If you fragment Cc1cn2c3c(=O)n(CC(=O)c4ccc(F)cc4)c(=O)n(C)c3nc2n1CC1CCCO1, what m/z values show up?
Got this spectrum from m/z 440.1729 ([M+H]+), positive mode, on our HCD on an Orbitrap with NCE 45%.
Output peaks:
43.018,10 (C2H3O+);67.054,7 (C5H7+);85.064,18 (C5H9O+);149.082,7;177.077,14;219.075,6;232.083,8 (C10H10N5O2+);233.140,44;261.135,100;304.141,10 (C14H18N5O3+);316.141,28;356.115,20 (C17H15FN5O3+);440.174,50 (C22H23FN5O4+)
